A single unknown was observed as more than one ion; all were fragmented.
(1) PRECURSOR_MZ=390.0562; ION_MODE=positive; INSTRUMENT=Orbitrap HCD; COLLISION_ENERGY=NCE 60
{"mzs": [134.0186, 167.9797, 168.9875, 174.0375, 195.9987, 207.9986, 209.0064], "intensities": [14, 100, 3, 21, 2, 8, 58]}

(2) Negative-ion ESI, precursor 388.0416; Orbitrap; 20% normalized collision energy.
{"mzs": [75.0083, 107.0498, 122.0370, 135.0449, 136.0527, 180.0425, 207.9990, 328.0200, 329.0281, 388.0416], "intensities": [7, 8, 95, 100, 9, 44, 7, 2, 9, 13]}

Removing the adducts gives 389.0489 from 390.0562 as [M+H]+; 389.0489 from 388.0416 as [M-H]-.
1. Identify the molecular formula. C19H16ClNO4S
2. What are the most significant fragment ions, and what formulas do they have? from the [M-H]- precursor, 329.0281 C17H12ClNO2S-; 207.9990 C10H7ClNS-; 135.0449 C8H7O2-; 107.0498 C7H7O-; 75.0083 C2H3O3-
3. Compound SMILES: Cc1cc(OCc2nc(-c3ccccc3Cl)cs2)ccc1OCC(=O)O
